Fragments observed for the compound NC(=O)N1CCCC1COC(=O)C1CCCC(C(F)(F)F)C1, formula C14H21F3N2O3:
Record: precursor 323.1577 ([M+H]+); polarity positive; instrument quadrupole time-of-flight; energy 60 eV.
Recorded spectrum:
MZ | 67.0545 | 82.0652 | 84.0811 | 91.0547 | 95.0297 | 102.0918 | 103.0361 | 109.0452 | 111.0609 | 127.0870 | 128.0706 | 131.0667
RelativeIntensity | 10 | 8 | 100 | 20 | 8 | 31 | 8 | 44 | 53 | 30 | 8 | 25
ann | C5H7+ | C5H8N+ | C5H10N+ | C7H7+ | - | C5H12NO+ | C5H5F2+ | C7H6F+ | C7H8F+ | C6H11N2O+ | C6H10NO2+ | C7H9F2+
CCS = 173.9
